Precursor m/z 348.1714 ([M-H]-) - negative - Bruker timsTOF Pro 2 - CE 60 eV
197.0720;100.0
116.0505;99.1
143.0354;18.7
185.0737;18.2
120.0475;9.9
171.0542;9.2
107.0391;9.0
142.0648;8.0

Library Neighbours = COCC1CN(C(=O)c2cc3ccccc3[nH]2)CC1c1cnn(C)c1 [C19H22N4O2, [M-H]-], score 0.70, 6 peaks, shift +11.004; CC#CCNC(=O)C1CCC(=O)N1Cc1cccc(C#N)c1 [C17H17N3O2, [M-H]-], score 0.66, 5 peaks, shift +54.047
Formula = C21H23N3O2
Precursor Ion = C21H22N3O2-
Fragments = 197.0720 C12H9N2O-, 185.0737 C11H9N2O-, 142.0648 C10H8N-, 116.0505 C8H6N-, 107.0391 C6H5NO-
Smiles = CCOc1ccccc1N1CCN(C(=O)c2c[nH]c3ccccc23)CC1
